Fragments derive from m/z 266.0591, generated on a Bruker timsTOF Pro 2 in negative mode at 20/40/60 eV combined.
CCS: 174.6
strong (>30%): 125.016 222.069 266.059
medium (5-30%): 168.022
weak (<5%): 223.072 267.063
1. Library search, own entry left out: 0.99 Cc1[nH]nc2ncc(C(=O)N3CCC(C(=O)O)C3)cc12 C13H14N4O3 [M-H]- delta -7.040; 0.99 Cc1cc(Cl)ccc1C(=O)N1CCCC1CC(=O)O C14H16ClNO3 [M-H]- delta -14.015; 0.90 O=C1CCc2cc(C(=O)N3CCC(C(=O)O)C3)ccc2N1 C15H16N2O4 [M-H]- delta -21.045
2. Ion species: [M-H]-
3. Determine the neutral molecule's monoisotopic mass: 267.0662
4. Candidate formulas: C13H14ClNO3 (+0.6 ppm), C6H14ClN7OS (-2.0 ppm), C7H15ClN5O2P (+4.4 ppm), C11H13N3O3S (-5.2 ppm); 27 CHNOPSFCl formulas within 10 ppm
5. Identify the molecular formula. C13H14ClNO3
6. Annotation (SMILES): Cc1cc(Cl)ccc1C(=O)N1CCC(C(=O)O)C1
7. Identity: 1-(4-chloro-2-methylbenzoyl)pyrrolidine-3-carboxylic acid
